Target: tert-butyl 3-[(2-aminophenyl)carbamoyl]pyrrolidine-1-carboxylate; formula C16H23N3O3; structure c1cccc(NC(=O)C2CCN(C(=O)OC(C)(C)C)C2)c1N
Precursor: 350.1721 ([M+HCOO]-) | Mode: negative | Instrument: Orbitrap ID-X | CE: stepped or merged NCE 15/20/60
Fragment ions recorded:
41.9980 , 15 CNO-
44.9976 , 5 CHO2-
96.0448 , 2 C5H6NO-
107.0608 , 25
186.1027 , 5
204.1132 , 18
304.1666 , 100 C16H22N3O3-
